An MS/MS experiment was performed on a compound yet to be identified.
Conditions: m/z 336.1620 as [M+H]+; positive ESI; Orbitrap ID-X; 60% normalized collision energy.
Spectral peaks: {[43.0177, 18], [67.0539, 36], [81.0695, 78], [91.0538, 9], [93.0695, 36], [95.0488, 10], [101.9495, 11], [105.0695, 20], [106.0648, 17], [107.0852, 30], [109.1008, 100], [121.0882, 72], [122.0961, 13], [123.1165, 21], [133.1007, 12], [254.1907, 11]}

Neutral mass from [M+H]+: 336.1620 - 1.0073 = 335.1547 Da.
Elemental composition C18H25NO3S (-2.4 ppm, RDBE 7), picked from 20 formulas within 5 ppm.
Identify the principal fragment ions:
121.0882 C8H11N+, loss of C10H15O3S
109.1008 C8H13+, loss of C10H13NO3S
93.0695 C7H9+, loss of C11H17NO3S
81.0695 C6H9+, loss of C12H17NO3S
67.0539 C5H7+, loss of C13H19NO3S
Here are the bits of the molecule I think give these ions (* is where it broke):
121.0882 *Nc1ccc(C)c(C)c1
Annotation: N(c1ccc(C)c(C)c1)S(=O)(=O)CC12CCC(CC1=O)C2(C)C, C18H25NO3S
